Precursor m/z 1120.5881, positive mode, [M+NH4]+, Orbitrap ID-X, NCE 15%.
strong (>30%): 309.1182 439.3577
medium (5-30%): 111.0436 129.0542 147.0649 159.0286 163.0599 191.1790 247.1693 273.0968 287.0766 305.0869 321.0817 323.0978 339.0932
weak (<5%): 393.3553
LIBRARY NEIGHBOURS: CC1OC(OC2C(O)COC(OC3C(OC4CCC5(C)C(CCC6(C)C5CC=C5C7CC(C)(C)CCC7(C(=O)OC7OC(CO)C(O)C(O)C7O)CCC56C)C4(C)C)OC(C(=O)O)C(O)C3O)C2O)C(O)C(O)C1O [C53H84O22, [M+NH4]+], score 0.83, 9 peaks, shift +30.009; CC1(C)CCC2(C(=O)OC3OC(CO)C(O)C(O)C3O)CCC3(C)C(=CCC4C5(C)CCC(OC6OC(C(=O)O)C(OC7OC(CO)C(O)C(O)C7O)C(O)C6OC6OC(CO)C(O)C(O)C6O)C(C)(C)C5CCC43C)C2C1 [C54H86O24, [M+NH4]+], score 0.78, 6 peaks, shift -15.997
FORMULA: C54H86O23
PRECURSOR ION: C54H90NO23+
NP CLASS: Terpenoids / Triterpenoids / Oleanane triterpenoids
SMILES: CC1OC(OC2C(C(=O)O)OC(OC3CCC4(C)C(CCC5(C)C4CC=C4C6CC(C)(C)CCC6(C(=O)OC6OC(CO)C(O)C(O)C6O)CCC45C)C3(C)C)C(OC3OC(CO)C(O)C(O)C3O)C2O)C(O)C(O)C1O
REPORTED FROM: Schefflera arboricola
